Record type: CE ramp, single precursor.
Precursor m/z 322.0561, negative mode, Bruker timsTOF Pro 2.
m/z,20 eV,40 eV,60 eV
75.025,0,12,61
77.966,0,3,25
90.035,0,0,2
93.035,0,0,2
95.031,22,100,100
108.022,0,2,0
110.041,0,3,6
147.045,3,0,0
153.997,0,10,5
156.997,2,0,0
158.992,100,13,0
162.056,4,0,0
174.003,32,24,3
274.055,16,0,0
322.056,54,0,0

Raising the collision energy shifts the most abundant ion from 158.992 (C6H4FO2S-) to 95.031 (C6H4F-).
Adduct	[M-H]-
Fragments	174.003 C6H5FNO2S-, 158.992 C6H4FO2S-, 95.031 C6H4F-, 77.966 NO2S-
Formula	C15H14FNO4S
Smiles	O=C(O)C(Cc1ccccc1)NS(=O)(=O)c1ccccc1F
